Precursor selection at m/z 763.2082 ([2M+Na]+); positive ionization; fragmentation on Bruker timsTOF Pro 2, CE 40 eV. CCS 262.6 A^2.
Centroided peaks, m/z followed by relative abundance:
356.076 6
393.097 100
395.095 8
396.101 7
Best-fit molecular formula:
C20H19ClN2O3
Deduce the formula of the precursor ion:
C40H38Cl2N4NaO6+
